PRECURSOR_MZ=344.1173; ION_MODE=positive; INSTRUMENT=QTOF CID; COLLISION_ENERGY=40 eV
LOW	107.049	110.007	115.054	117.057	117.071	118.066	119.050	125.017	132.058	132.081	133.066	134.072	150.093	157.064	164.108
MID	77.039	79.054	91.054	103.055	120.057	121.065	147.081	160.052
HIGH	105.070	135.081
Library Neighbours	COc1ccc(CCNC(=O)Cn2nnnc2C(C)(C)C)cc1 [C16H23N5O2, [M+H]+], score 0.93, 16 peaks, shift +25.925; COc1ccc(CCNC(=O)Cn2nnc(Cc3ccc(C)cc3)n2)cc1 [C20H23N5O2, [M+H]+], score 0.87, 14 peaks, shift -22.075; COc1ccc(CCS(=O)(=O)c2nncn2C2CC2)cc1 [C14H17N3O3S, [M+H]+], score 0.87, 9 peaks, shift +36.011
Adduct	[M+H]+
Neutral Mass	343.1103
Formula	C16H17N5O2S
Precursor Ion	C16H18N5O2S+
Fragments	147.081 C10H11O+; 135.081 C9H11O+; 121.065 C8H9O+; 105.070 C8H9+; 103.055 C8H7+; 91.054 C7H7+; 79.054 C6H7+; 77.039 C6H5+
Diagnostic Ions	121.065 = methoxybenzyl; 91.054 = benzyl/tropylium; 77.039 = phenyl
Groups	amide; methoxy; benzene ring; thiophene
Smiles	COc1ccc(CCNC(=O)Cn2nnc(-c3cccs3)n2)cc1
